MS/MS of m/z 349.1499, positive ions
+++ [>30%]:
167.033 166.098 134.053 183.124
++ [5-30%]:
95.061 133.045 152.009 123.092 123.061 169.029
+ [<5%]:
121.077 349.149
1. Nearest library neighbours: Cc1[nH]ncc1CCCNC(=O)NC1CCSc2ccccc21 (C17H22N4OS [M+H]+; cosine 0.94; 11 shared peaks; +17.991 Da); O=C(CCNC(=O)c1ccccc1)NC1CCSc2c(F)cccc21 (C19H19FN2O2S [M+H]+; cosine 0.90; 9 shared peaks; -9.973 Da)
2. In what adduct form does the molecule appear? [M+H]+
3. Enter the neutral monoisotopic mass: 348.1420
4. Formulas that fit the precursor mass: C17H21FN4OS (+1.8 ppm), C15H23F2N2O3P (+3.4 ppm), C14H25N2O6P (-6.9 ppm); 69 CHNOPSFCl formulas within 10 ppm
5. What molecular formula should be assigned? C17H21FN4OS
6. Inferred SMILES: Cc1[nH]ncc1CCCNC(=O)NC1CCSc2c(F)cccc21
7. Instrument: Bruker timsTOF Pro 2
8. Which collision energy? stepped 20/40/60 eV
9. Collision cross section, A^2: 170.2
